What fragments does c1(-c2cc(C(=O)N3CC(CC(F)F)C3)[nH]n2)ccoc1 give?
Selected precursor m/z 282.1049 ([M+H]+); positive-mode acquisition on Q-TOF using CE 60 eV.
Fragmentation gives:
77.0395 5
78.0347 41
79.0185 2
94.0298 8
105.0349 9
105.0455 42
106.0294 55
118.0291 9
133.0402 100
134.0240 45
161.0355 49
CCS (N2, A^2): 160.5
